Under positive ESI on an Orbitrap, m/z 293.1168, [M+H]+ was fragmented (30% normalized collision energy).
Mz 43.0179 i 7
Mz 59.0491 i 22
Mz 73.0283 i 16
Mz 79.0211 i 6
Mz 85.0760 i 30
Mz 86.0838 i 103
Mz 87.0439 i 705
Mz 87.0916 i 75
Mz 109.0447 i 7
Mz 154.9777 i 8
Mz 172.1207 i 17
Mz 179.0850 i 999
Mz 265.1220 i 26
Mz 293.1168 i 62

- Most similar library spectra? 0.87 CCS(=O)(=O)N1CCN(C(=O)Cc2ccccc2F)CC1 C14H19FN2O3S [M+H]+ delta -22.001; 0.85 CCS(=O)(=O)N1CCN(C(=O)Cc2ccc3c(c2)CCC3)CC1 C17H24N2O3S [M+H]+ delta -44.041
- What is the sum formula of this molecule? C11H20N2O5S
- Determine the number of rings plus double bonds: 3
- Structure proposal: CCS(=O)(=O)N1CCN(C(=O)C2COCCO2)CC1
